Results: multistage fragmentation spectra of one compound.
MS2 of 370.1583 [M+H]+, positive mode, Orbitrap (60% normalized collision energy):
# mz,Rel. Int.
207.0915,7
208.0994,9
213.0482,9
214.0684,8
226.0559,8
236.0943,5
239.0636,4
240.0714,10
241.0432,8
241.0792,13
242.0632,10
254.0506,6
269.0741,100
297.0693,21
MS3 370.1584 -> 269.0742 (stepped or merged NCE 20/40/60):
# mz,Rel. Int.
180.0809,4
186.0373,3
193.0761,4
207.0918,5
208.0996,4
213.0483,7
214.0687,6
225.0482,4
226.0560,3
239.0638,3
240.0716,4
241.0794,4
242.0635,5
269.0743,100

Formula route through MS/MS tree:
C20H24N3O2S+ -(C5H11NO)-> C15H13N2OS+
- Best-fit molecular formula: C20H23N3O2S
- Structure, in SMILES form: CCN(CC)C(=O)c1sc2nc(-c3ccco3)c3c(c2c1N)CCCC3
